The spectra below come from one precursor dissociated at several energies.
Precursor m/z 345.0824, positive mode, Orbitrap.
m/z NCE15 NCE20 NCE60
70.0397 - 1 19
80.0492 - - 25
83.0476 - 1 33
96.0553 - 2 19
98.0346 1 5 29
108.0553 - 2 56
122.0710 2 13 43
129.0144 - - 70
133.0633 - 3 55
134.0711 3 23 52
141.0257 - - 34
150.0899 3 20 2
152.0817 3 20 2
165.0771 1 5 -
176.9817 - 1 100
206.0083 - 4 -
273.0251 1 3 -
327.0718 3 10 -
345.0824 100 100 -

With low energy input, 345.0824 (C13H15F2N4O3S+) is the prominent product ion; with high energy input, 176.9817 (C6H3F2O2S+) is.
What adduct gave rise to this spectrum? [M+H]+. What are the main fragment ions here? 327.0718 C13H13F2N4O2S+, 176.9817 C6H3F2O2S+, 152.0817 C7H10N3O+, 150.0899 C7H10N4+, 134.0711 C7H8N3+, 133.0633 C7H7N3+, 122.0710 C6H8N3+, 108.0553 C5H6N3+. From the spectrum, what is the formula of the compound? C13H14F2N4O3S. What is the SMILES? O=S(=O)(NCC1CCC(c2ncn[nH]2)O1)c1ccc(F)cc1F. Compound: 2,4-difluoro-N-{[(2R,5S)-5-(1H-1,2,4-triazol-5-yl)oxolan-2-yl]methyl}benzene-1-sulfonamide.
